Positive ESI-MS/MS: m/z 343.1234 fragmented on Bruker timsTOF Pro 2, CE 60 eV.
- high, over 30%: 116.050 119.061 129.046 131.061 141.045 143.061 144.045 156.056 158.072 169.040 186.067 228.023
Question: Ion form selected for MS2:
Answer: [M+H]+
Question: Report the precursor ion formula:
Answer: C17H19N4O2S+
Question: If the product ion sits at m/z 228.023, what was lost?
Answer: C6H13NO
Question: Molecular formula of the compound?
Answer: C17H18N4O2S
Question: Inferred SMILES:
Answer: O=c1[nH]c(SCC2CCOCC2)nc2c1cnn2-c1ccccc1
